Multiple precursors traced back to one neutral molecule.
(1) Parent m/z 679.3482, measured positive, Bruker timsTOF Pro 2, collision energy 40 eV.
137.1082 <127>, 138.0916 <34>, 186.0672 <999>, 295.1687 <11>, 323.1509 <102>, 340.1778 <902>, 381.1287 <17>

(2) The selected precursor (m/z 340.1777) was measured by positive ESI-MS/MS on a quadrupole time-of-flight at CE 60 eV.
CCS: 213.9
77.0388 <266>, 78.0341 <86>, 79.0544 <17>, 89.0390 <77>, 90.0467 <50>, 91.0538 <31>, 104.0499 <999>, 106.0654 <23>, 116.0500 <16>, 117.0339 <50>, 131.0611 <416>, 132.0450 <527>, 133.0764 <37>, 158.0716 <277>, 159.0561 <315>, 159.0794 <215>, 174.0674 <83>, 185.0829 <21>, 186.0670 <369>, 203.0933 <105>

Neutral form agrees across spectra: 339.1705 from 679.3482 as [2M+H]+, 339.1704 from 340.1777 as [M+H]+.
Formula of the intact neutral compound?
C18H21N5O2
Label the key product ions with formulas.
from the [2M+H]+ precursor, 340.1778 C18H22N5O2+; 323.1509 C18H19N4O2+; 186.0672 C10H8N3O+; 138.0916 C8H12NO+; 137.1082 C8H13N2+
Can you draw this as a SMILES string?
Cc1cc(-n2cncn2)ccc1C(=O)NC1CCC(=O)NC1C1CC1
Identify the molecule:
N-[(2S,3R)-2-cyclopropyl-6-oxopiperidin-3-yl]-2-methyl-4-(1H-1,2,4-triazol-1-yl)benzamide
